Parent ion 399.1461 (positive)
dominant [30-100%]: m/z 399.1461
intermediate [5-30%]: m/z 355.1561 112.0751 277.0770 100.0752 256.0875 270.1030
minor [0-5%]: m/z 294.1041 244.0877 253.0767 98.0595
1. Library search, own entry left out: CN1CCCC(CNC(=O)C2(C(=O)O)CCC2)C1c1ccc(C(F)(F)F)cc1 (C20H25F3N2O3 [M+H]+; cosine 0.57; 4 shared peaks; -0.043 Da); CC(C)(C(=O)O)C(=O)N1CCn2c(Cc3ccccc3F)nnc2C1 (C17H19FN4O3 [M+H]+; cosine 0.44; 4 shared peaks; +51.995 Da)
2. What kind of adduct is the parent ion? [M+H]+
3. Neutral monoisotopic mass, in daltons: 398.1390
4. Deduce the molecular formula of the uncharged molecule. C20H19FN4O4
5. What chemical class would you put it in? Quinolines and derivatives / Quinoline carboxylic acids
6. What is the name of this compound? Finafloxacin
7. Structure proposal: N#Cc1c(N2CC3NCCOC3C2)c(F)cc2c(=O)c(C(=O)O)cn(C3CC3)c12
8. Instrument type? Orbitrap ID-X
9. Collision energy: NCE 20%
